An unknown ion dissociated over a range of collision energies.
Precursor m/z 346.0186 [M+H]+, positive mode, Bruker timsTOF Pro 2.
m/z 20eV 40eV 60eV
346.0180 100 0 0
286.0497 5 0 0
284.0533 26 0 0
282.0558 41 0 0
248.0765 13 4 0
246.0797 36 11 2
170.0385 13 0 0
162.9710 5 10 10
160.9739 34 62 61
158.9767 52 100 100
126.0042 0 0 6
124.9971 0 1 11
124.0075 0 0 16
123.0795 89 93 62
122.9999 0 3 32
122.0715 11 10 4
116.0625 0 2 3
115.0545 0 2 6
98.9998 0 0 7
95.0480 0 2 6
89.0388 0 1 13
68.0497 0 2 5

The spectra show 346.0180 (C13H14Cl2N3O2S+) as the strongest signal at low energy, with 158.9767 (C7H5Cl2+) taking its place at high energy.
Fragments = 170.0385 C6H8N3OS+, 158.9767 C7H5Cl2+, 124.0075 C7H5Cl+, 122.9999 C7H4Cl+, 122.0715 C6H8N3+, 89.0388 C7H5+
Formula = C13H13Cl2N3O2S
Smiles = c1(CS(=O)(=O)Cc2nc(C3CC3)n[nH]2)c(Cl)cccc1Cl
Name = 3-cyclopropyl-5-{[(2,6-dichlorophenyl)methanesulfonyl]methyl}-1H-1,2,4-triazole
